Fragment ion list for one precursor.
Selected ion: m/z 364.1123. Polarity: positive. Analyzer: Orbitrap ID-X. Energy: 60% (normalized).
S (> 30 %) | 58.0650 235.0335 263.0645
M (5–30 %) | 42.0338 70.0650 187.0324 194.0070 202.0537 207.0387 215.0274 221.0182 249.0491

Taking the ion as [M+H]+, the neutral mass is 364.1123 - 1.0073 = 363.1050 Da.
Got 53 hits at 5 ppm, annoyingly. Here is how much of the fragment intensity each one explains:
C17H18FN3O3S -0.7 ppm, 100%
C11H17F4N3O6 -0.9 ppm, 95%
C11H19FN7O2PS +2.1 ppm, 93%
C12H13N9O5 +2.9 ppm, 95%
The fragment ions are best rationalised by C17H18FN3O3S (delta -0.7 ppm, RDBE 10).
Sub-formulas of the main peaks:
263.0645 C13H12FN2OS+, loss of C4H7NO2
235.0335 C11H8FN2OS+, loss of C6H11NO2
215.0274 C11H7N2OS+, loss of C6H12FNO2
194.0070 C9H5FNOS+, loss of C8H14N2O2
58.0650 C3H8N+, loss of C14H11FN2O3S
Hit: Rufloxacin, C17H18FN3O3S, CN1CCN(c2c(F)cc3c(=O)c(C(=O)O)cn4c3c2SCC4)CC1
Superclass/class: Quinolines and derivatives / Quinoline carboxylic acids
